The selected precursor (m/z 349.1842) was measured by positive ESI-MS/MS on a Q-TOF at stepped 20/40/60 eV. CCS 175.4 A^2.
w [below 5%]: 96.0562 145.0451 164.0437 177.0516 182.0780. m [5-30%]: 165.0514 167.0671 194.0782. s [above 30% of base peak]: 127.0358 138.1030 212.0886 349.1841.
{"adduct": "[M+H]+", "candidate_formulas": "C18H22F2N4O (+2.2 ppm), C20H28O3S (+2.9 ppm), C12H24F4N4O3 (-4.4 ppm), C12H25ClN8O2 (-5.7 ppm), C13H22F6N4 (+5.9 ppm); 44 CHNOPSFCl formulas within 10 ppm", "formula": "C18H22F2N4O", "fragments": "212.0886 C11H12F2NO+; 194.0782 C11H10F2N+; 167.0671 C10H9F2+; 165.0514 C10H7F2+; 164.0437 C10H6F2+; 145.0451 C10H6F+; 138.1030 C7H12N3+; 127.0358 C7H5F2+", "smiles": "C1CCCc2nnc(CN3CC(O)CC3c3ccc(F)c(F)c3)n2C1"}
